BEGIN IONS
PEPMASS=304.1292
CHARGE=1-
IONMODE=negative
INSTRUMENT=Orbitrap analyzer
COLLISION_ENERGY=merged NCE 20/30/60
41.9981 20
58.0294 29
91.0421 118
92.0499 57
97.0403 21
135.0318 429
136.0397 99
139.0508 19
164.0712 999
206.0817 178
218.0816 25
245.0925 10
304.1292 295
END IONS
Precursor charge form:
[M-H]-
What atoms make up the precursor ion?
C15H18N3O4-
Identify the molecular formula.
C15H19N3O4
Calculate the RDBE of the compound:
8
Functional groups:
ester, amide, lactam, secondary amine, benzene ring, piperazine
Any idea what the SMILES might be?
c1(NC(=O)CC2NCCNC2=O)ccccc1C(=O)OCC
